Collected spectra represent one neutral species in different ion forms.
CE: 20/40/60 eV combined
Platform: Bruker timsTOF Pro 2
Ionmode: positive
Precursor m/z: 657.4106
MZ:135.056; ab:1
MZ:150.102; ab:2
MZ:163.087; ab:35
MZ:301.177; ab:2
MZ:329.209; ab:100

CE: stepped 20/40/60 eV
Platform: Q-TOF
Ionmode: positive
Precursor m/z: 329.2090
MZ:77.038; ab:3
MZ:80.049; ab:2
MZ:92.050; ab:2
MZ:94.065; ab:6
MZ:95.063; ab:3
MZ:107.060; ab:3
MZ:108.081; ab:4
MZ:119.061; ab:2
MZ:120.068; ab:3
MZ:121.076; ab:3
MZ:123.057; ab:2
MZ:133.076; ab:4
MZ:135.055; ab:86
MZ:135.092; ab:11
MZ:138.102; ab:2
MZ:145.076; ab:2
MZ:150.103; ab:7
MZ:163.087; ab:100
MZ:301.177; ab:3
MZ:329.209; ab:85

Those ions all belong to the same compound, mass 328.2017 from 657.4106 as [2M+H]+, 328.2017 from 329.2090 as [M+H]+.
{"formula": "C17H24N6O", "fragments": "from the [2M+H]+ precursor, 329.209 C17H25N6O+; 163.087 C9H11N2O+", "smiles": "Cn1cc(C(=O)NCc2nnc3n2CCCCC3)c(C2CCC2)n1"}
